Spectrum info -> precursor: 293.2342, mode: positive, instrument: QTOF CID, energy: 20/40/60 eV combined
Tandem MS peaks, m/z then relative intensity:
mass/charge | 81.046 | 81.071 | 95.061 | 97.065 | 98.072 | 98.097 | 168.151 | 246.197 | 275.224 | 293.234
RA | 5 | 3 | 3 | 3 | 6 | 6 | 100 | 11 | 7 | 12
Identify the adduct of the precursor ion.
[M+H]+
Formula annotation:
C16H28N4O
Assign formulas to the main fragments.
275.224 C16H27N4+, 246.197 C15H24N3+, 168.151 C9H18N3+, 98.097 C6H12N+, 98.072 C4H8N3+
Elucidated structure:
Cc1c(NC(=O)C2(CN)CCCC2)cnn1CCC(C)C
